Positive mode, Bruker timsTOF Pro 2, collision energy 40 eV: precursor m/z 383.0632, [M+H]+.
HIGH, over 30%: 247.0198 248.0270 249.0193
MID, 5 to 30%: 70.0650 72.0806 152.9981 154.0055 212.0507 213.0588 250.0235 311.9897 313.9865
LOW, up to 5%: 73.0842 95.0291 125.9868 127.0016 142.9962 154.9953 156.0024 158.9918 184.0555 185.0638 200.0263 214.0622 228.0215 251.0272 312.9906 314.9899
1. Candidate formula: C17H16ClFN2O3S
2. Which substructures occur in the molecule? amide, aniline nitrogen, sulfonamide, benzene ring, pyrrolidine, aryl fluoride, aryl chloride
3. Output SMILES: O=C(c1ccc(Cl)cc1NS(=O)(=O)c1ccccc1F)N1CCCC1
